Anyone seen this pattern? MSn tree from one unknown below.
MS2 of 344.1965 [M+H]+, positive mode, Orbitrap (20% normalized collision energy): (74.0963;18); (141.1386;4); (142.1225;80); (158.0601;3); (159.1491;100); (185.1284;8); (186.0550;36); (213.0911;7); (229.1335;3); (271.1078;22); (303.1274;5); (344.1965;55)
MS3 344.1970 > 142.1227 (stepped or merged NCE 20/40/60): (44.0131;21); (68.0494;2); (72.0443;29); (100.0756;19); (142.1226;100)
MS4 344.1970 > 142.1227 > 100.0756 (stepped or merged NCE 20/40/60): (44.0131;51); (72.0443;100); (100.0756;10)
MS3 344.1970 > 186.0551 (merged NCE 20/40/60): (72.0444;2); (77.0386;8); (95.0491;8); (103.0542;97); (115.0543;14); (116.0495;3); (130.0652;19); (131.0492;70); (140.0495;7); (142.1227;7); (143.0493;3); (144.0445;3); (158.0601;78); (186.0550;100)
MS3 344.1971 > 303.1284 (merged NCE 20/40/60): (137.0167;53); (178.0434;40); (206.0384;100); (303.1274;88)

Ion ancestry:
C19H26N3O3+ -(C11H10N2O2)-> C8H16NO+ -(C3H6)-> C5H10NO+
C19H26N3O3+ -(C8H18N2O)-> C11H8NO2+
Proposed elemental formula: C19H25N3O3
Propose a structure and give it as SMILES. CCN(CC)C(=O)CCCNC(=O)Cc1cc2ccccc2c(=O)[nH]1
Name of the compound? N,N-diethyl-4-[2-(1-oxo-1,2-dihydroisoquinolin-3-yl)acetamido]butanamide
